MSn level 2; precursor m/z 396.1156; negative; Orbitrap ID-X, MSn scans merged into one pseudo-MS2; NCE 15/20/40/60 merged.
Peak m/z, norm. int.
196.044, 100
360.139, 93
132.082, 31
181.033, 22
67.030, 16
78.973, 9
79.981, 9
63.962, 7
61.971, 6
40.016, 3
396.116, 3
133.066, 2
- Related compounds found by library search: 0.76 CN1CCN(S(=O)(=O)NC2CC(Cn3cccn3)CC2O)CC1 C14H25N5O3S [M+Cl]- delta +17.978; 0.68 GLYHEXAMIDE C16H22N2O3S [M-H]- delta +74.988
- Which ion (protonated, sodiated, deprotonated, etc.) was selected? [M+Cl]-
- Possible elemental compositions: C18H23N3O3S (+0.5 ppm), C11H23N9OS2 (-1.4 ppm), C11H29ClN5O2PS (-1.7 ppm), C11H17F6N7 (+3.4 ppm), C11H26ClFN5O3P (+4.5 ppm); 40 CHNOPSFCl formulas within 5 ppm
- Identify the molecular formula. C18H23N3O3S
- Fragment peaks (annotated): 360.139 C18H22N3O3S-; 196.044 C9H10NO2S-; 132.082 C9H10N-
- Top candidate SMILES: c1ccc(S(=O)(=O)NC2CC(Cn3cccn3)CC2O)cc1C1CC1
